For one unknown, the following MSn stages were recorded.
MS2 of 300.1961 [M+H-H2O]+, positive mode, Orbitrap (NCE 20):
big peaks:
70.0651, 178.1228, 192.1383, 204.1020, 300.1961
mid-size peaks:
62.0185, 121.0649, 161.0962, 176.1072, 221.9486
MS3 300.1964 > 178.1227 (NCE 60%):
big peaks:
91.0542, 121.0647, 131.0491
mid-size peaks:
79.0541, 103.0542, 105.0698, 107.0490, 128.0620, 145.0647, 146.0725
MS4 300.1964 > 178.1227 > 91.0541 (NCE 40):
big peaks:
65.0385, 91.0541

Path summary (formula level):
C19H26NO2+ -(C8H10O)-> C11H16NO+ -(C4H9NO)-> C7H7+
Deduce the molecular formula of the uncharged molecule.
C19H27NO3
Which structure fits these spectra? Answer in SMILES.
COc1ccccc1C1CCCN1C(=O)CC1(O)CCCCC1
